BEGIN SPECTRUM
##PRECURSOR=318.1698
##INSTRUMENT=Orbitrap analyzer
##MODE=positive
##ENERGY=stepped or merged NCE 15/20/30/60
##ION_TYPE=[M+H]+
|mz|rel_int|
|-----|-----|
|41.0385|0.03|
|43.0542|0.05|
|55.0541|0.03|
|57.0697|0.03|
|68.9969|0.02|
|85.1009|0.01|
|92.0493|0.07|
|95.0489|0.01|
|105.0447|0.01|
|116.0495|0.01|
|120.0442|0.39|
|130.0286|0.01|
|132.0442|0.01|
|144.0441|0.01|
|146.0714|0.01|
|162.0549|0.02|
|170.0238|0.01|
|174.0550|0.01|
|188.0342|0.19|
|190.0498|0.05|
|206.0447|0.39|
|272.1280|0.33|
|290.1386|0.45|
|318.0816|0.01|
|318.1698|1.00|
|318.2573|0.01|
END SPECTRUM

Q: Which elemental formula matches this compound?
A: C18H23NO4
Q: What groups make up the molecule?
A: ester; phenol; benzene ring; pyridine
Q: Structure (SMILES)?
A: CCCCCCn1c(=O)c(C(=O)OCC)c(O)c2ccccc21
Q: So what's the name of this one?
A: Ethyl 1-hexyl-4-hydroxy-2-oxo-1,2-dihydro-3-quinolinecarboxylate
